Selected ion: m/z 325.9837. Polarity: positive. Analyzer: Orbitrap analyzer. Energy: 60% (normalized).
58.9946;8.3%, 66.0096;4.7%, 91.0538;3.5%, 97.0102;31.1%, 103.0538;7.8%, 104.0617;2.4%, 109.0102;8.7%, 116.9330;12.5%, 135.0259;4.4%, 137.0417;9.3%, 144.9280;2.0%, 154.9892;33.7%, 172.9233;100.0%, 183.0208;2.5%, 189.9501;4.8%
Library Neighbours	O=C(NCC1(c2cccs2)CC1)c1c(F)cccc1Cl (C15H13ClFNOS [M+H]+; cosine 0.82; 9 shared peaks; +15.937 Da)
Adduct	[M+H]+
Formula	C13H12BrNO2S
Fragments	172.9233 C5H2BrO2+; 137.0417 C8H9S+; 116.9330 C3H2Br+; 109.0102 C6H5S+; 97.0102 C5H5S+
Smiles	N(CC1(c2ccsc2)CC1)C(=O)c1ccc(Br)o1
